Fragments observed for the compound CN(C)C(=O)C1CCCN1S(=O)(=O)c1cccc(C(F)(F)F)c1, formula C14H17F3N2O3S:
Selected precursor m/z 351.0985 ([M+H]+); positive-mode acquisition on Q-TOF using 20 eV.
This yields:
278.0465(999) 351.0994(302) 282.0413(73) 280.0433(65)
